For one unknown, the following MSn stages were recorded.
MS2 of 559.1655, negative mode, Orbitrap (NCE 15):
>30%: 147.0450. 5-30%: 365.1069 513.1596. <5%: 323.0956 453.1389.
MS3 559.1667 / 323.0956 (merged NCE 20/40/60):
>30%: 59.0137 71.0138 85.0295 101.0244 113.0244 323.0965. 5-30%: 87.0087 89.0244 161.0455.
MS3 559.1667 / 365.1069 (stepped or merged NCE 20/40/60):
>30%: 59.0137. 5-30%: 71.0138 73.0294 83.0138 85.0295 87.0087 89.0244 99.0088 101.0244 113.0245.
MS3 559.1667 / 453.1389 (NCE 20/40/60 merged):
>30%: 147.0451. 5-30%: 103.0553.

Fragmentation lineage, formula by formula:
C24H31O15-, minus C10H10O4 gives C14H21O11-
C24H31O15-, minus C3H6O4 gives C21H25O11-
What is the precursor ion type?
[M+HCOO]-
Which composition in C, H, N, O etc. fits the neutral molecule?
C23H30O13
Propose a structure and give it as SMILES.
c1cccc(C=CC(=O)OC2C(CO)OC(CO)(OC3OC(COC(C)=O)C(O)C(O)C3O)C2O)c1
